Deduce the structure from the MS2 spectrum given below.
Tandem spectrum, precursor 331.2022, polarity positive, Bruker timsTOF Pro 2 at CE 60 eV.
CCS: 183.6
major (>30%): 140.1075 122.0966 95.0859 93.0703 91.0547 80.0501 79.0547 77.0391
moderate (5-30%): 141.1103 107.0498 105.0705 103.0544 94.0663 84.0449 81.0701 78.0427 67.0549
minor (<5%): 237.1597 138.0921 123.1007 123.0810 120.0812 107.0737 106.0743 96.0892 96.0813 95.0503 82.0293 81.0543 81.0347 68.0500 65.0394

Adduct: [M+H]+
Neutral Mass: 330.1943
Precursor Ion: C19H27N2O3+
Fragments: 140.1075 C8H14NO+, 122.0966 C8H12N+, 95.0859 C7H11+, 93.0703 C7H9+, 91.0547 C7H7+, 80.0501 C5H6N+, 79.0547 C6H7+, 77.0391 C6H5+
Diagnostic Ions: 77.0391 = phenyl
Formula: C19H26N2O3
Rdbe: 8
Groups: urea; benzene ring; pyrrolidine
Smiles: CCC(COc1ccccc1)NC(=O)N1CC2C3CCC(O3)C2C1
